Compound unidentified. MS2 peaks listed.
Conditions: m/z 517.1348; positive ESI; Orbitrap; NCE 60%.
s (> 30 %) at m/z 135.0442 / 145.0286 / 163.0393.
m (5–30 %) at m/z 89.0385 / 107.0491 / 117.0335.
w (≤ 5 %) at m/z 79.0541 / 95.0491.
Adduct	[M+H]+
Formula	C25H24O12
Class	Organic oxygen compounds > Organooxygen compounds > Alcohols and polyols
Np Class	Shikimates and Phenylpropanoids > Phenylpropanoids (C6-C3)
Name	Dicaffeoylquinic acid
Smiles	O=C(C=Cc1ccc(O)c(O)c1)OC1CC(O)(C(=O)O)CC(OC(=O)C=Cc2ccc(O)c(O)c2)C1O
Main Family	Asteraceae
